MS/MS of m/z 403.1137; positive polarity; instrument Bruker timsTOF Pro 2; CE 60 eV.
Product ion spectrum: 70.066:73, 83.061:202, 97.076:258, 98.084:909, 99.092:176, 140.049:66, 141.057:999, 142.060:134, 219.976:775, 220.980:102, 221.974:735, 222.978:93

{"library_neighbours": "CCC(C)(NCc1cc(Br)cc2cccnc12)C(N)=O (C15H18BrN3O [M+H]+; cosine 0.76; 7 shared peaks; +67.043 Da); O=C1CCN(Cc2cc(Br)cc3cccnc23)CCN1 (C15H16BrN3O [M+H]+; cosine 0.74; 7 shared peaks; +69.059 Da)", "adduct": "[M+H]+", "formula": "C19H23BrN4O", "fragments": "219.976 C10H7BrN+, 141.057 C10H7N+, 98.084 C5H10N2+", "rdbe": "10", "smiles": "O=C(CN1CCN(Cc2cc(Br)cc3cccnc23)CC1)NC1CC1"}
